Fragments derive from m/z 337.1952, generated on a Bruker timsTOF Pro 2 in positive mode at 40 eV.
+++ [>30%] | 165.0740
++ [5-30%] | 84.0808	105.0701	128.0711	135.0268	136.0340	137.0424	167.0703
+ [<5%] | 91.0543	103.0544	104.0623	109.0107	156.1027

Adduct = [M+H]+
Candidate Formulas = C15H29FN2O3S (-1.1 ppm), C18H28N2O2S (+2.3 ppm), C23H25FO (-3.0 ppm), C17H30ClFO3 (+3.5 ppm), C16H27F3N2S (+9.6 ppm); 32 CHNOPSFCl formulas within 10 ppm
Formula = C18H28N2O2S
Precursor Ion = C18H29N2O2S+
Smiles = CCOC1CCN(C(=O)NC(C)c2ccc(SCC)cc2)CC1
